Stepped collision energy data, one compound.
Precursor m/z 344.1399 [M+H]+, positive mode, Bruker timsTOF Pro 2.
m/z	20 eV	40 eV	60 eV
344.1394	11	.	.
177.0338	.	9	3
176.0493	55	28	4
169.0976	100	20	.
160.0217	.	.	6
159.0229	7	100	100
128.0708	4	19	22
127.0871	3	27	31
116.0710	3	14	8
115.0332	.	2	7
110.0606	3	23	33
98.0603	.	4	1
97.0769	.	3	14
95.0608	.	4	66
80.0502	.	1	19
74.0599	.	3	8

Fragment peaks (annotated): 169.0976 C8H13N2O2+; 127.0871 C6H11N2O+; 110.0606 C6H8NO+; 97.0769 C5H9N2+; 95.0608 C5H7N2+; 80.0502 C5H6N+. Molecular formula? C13H21N5O4S. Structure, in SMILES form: CC(=O)N1CC(NC(=O)CCNS(=O)(=O)c2cn(C)c(C)n2)C1. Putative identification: N-(1-acetylazetidin-3-yl)-3-(1,2-dimethyl-1H-imidazole-4-sulfonamido)propanamide.
